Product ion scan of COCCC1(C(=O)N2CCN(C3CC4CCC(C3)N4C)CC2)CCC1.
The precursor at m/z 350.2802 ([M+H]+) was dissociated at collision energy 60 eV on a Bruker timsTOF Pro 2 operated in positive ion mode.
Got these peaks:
67.0550	0.11 C5H7+
68.0504	0.05 C4H6N+
81.0707	0.07 C6H9+
82.0659	0.17 C5H8N+
83.0735	0.15 C5H9N+
93.0703	0.06 C7H9+
95.0861	0.06 C7H11+
124.1126	1.00 C8H14N+
CCS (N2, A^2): 186.0
